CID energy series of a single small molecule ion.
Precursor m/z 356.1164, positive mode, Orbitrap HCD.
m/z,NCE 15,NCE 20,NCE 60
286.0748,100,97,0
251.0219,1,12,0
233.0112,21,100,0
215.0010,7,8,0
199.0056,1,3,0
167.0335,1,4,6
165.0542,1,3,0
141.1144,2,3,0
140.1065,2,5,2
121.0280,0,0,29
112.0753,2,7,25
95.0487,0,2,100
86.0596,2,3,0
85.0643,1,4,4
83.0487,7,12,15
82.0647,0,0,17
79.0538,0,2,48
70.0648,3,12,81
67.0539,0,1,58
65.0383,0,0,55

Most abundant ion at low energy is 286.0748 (C12H16NO5S+); at high energy it is 95.0487 (C6H7O+).
{"adduct": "[M+H]+", "formula": "C16H21NO6S", "smiles": "COc1cc(C(=O)O)ccc1S(=O)(=O)N(CC1CCOC1)C1CC1"}
